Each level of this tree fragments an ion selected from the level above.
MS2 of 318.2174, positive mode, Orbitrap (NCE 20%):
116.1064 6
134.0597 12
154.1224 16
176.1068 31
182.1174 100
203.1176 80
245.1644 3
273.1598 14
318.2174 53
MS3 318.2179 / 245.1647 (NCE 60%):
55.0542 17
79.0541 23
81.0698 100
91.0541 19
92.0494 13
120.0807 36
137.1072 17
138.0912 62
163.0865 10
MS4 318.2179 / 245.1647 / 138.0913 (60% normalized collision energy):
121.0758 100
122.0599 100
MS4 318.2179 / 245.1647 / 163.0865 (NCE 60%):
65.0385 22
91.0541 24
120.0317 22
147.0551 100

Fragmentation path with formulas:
C18H28N3O2+, minus C3H7NO gives C15H21N2O+, minus C7H9N gives C8H12NO+
C18H28N3O2+, minus C3H7NO gives C15H21N2O+, minus C6H10 gives C9H11N2O+
By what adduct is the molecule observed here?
[M+H]+
Molecular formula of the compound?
C18H27N3O2
Which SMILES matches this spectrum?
CC(C)c1cncc(NC(=O)C2CCC(C(=O)N(C)C)CC2)c1
